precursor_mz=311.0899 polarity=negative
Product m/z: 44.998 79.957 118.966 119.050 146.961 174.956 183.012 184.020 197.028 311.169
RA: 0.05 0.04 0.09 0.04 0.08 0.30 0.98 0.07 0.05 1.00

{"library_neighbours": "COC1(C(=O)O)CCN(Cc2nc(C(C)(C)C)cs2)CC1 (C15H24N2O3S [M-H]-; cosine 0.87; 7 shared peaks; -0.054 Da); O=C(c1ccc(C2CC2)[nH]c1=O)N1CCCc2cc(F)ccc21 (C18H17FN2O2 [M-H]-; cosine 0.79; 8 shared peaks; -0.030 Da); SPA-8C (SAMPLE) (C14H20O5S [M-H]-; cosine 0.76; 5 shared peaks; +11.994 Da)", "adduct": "[M-H]-", "formula": "C14H12N6O3", "groups": "amide; imide; urea; benzene ring", "smiles": "Nc1nccnc1C(=O)Nc1cccc(N2C(=O)CNC2=O)c1", "instrument": "Orbitrap ID-X", "collision_energy": "merged NCE 20/60"}
